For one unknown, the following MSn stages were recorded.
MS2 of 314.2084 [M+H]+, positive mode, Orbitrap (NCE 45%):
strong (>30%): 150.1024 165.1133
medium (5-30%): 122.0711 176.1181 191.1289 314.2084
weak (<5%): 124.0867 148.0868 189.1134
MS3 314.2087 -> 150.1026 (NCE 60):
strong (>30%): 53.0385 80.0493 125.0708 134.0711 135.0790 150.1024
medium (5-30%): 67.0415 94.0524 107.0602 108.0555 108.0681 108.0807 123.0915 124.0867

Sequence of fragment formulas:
C16H24N7+ -(C8H12N4)-> C8H12N3+
Elemental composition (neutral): C16H23N7
Any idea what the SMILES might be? CCc1cnc(N2CCN(c3ccc(N(C)C)nn3)CC2)nc1
